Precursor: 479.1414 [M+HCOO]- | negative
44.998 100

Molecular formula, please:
C22H27ClN2O3S
Give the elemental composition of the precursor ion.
C23H28ClN2O5S-
Canonical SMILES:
Cc1ccc(N(CC(=O)NC2CCCCC2)S(=O)(=O)c2ccc(Cl)cc2)cc1C
Instrument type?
Orbitrap ID-X
Collision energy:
NCE 20
